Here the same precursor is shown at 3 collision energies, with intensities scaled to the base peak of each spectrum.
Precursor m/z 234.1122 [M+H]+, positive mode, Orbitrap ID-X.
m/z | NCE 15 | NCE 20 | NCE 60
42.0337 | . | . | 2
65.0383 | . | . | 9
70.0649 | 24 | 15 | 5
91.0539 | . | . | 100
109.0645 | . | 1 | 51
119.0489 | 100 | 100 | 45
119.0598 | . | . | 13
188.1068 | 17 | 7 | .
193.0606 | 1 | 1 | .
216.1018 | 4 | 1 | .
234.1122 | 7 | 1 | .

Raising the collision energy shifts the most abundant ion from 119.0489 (C8H7O+) to 91.0539 (C7H7+).
Question: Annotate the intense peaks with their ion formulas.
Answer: 188.1068 C12H14NO+; 119.0489 C8H7O+; 91.0539 C7H7+; 70.0649 C4H8N+
Question: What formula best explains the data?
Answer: C13H15NO3
Question: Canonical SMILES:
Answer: c1cc(C)cc(C(=O)NC2(C(=O)O)CCC2)c1
